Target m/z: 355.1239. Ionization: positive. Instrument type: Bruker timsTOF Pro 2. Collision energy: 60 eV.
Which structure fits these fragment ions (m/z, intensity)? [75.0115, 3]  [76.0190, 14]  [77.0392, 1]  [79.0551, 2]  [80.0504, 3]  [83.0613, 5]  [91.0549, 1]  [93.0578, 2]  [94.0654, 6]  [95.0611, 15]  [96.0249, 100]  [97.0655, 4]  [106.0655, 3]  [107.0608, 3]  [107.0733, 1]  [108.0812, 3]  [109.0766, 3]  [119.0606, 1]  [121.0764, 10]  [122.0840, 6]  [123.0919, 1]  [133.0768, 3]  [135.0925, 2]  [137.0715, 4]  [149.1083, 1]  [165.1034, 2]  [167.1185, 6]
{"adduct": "[M+H]+", "precursor_ion": "C15H20FN4O3S+", "formula": "C15H19FN4O3S", "rdbe": "8", "smiles": "c1(C2OCCCC2CNS(=O)(=O)c2cncc(F)c2)ccnn1C"}
